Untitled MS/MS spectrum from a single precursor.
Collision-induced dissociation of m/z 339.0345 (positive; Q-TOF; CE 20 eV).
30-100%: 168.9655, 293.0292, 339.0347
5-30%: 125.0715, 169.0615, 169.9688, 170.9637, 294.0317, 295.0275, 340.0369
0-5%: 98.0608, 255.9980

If [M+H]+ is correct, the neutral compound is 339.0345 - 1.0073 = 338.0272 Da.
The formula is C14H15BrN2O3 (+1.8 ppm, RDBE 8).
Given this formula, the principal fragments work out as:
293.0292 C13H14BrN2O+, loss of formic acid (or H2O + CO) (CH2O2)
255.9980 C10H11BrNO2+, loss of C4H5NO
169.0615 C7H9N2O3+, loss of C7H7Br
168.9655 C7H6Br+, loss of C7H10N2O3
125.0715 C6H9N2O+, loss of C8H7BrO2
Explained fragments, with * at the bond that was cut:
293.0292 *CN(Cc1cccc(Br)c1)Cc1nocc1C
255.9980 *CN(CC(=O)O)Cc1cccc(Br)c1
169.0615 *N(CC(=O)O)Cc1nocc1C
168.9655 *Cc1cccc(Br)c1
Our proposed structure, Cc1conc1CN(CC(=O)O)Cc1cccc(Br)c1, matches the formula C14H15BrN2O3.
